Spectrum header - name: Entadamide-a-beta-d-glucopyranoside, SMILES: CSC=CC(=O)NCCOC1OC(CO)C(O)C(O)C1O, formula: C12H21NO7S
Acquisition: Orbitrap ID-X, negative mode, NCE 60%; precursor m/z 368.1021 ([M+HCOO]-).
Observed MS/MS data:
160.0430 <6> C6H10NO2S-
113.0238 <9> C5H5O3-
112.0398 <5> C5H6NO2-
101.0238 <13> C4H5O3-
89.0238 <14> C3H5O3-
86.0241 <12> C3H4NO2-
85.0289 <12> C4H5O2-
73.0289 <4> C3H5O2-
71.0132 <33> C3H3O2-
59.0133 <83> C2H3O2-
46.9956 <4> CH3S-
44.9977 <100> CHO2-
